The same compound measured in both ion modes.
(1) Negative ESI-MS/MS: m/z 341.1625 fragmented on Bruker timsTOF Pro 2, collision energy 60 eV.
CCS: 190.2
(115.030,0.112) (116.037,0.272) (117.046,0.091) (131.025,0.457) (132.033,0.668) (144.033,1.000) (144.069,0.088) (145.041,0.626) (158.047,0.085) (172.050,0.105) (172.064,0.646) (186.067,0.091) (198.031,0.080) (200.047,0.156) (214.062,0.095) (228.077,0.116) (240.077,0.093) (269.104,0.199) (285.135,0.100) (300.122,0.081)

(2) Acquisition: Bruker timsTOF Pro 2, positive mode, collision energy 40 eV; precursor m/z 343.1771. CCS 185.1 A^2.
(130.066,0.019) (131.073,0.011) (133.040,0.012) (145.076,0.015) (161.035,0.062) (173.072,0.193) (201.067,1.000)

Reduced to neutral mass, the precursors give 342.1698 from 341.1625 as [M-H]-, 342.1698 from 343.1771 as [M+H]+.
- What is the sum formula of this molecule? C18H22N4O3
- Assign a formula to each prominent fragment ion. from the [M-H]- precursor, 172.064 C10H8N2O-; 145.041 C8H5N2O-; 144.033 C8H4N2O-; 132.033 C7H4N2O-; 131.025 C7H3N2O-
- Molecular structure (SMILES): CCN1CCCN(C(=O)c2ccc3c(c2)[nH]c(=O)n3C2CC2)CC1=O
